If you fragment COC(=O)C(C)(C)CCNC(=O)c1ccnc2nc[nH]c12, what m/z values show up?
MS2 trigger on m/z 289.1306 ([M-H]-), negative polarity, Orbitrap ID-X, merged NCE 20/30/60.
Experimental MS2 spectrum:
short (≤ 5 %): [41.9980 [CNO-],91.0295,117.0326 [C6H3N3-]]
medium (5–30 %): [112.0763 [C6H10NO-],143.0357 [C7H3N4-]]
tall (> 30 %): [118.0405 [C6H4N3-],257.1042 [C13H13N4O2-],289.1303 [C14H17N4O3-]]
